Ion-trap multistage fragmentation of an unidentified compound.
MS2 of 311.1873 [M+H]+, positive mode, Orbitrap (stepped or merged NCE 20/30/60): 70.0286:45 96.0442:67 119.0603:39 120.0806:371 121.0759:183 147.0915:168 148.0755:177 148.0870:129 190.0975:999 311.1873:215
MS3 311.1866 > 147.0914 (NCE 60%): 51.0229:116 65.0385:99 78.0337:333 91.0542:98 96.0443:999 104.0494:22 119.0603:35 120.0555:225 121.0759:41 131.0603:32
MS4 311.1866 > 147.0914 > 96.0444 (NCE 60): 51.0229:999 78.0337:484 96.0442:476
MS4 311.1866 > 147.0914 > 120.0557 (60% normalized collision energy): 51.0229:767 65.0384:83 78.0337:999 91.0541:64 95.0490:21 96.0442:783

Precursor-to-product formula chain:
C18H23N4O+ -(C9H12N2O)-> C9H11N2+
Question: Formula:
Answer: C18H22N4O
Question: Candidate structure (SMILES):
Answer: Cc1ccc(N(C)C(=O)N2CCN(c3ccccn3)CC2)cc1
